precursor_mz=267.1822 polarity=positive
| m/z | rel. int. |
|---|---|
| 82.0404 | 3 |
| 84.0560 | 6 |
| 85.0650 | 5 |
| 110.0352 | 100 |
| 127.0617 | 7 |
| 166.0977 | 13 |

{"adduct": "[M+H]+", "candidate_formulas": "C10H23FN4O3 (-1.9 ppm), C13H22N4O2 (+2.4 ppm), C8H23ClN8 (+5.6 ppm); 6 CHNOPSFCl formulas within 10 ppm", "formula": "C13H22N4O2", "precursor_ion": "C13H23N4O2+", "smiles": "CC(C)Cn1cc(NC(=O)NC2(C)CCOC2)cn1", "instrument": "Bruker timsTOF Pro 2", "collision_energy": "40 eV", "ccs": "167.9"}
